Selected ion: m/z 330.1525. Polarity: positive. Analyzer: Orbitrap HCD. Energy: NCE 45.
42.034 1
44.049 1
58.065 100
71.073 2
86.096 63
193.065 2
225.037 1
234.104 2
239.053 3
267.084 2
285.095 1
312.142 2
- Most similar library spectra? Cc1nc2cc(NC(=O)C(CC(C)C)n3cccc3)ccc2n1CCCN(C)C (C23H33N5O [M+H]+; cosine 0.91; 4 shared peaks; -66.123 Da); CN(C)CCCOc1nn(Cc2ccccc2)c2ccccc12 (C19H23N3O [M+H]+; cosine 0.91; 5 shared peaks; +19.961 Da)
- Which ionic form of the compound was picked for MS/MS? [M+H]+
- Provide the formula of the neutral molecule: C19H23NO2S
- Deduced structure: CN(C)CCCOc1ccc2c(c1)Sc1ccccc1CC2O
